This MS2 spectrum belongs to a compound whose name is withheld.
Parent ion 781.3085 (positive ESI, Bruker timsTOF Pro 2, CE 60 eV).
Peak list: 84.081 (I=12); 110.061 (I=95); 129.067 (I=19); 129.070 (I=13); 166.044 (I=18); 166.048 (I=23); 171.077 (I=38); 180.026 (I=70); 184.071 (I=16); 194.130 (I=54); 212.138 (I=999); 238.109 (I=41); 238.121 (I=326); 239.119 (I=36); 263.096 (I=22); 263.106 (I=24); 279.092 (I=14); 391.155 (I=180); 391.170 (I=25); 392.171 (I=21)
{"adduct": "[2M+H]+", "formula": "C19H20F2N4O3", "smiles": "O=C(c1cc2c(F)c(F)ccc2[nH]1)N1CCC(N2C(=O)OC3CNCC32)CC1"}
